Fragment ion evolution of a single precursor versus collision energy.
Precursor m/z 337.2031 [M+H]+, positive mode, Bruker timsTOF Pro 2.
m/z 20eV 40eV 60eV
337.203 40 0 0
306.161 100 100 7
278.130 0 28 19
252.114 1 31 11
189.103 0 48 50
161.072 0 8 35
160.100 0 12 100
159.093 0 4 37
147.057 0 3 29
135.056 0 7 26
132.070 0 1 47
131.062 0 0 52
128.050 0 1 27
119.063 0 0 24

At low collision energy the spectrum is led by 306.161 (C19H20N3O+); at high energy, 160.100 (C10H12N2+) takes over.
Q: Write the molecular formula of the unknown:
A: C20H24N4O
Q: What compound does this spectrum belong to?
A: 1-[5-(2,3-dihydro-1H-indole-1-carbonyl)pyridin-2-yl]-N-methylpiperidin-3-amine
Q: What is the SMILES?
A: CNC1CCCN(c2ccc(C(=O)N3CCc4ccccc43)cn2)C1
